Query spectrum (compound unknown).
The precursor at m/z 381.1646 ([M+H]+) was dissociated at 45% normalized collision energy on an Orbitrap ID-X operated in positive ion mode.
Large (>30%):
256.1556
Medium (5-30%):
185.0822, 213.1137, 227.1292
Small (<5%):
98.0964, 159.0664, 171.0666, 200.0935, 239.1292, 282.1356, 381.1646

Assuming [M+H]+, subtracting the adduct gives 381.1646 - 1.0073 = 380.1573 Da for the neutral.
Formula: C17H19F3N6O, +0.2 ppm, RDBE 10 (one of 55 candidates at 5 ppm).
Annotated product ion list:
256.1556 C14H18N5+, loss of C3H2F3NO
227.1292 C13H15N4+, loss of C4H5F3N2O
213.1137 C12H13N4+, loss of C5H7F3N2O
185.0822 C10H9N4+, loss of C7H11F3N2O
171.0666 C9H7N4+, loss of C8H13F3N2O
159.0664 C8H7N4+, loss of C9H13F3N2O
Substructures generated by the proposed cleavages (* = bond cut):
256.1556 *N1CC(CC)C(c2cnc3cnc4[nH]ccc4n23)C1
213.1137 *C(CC)C(*)c1cnc2cnc3[nH]ccc3n12
185.0822 *CC(*)c1cnc2cnc3[nH]ccc3n12
171.0666 *C(*)c1cnc2cnc3[nH]ccc3n12
The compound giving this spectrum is Upadacitinib, C17H19F3N6O, SMILES CCC1CN(C(=O)NCC(F)(F)F)CC1c1cnc2cnc3[nH]ccc3n12.
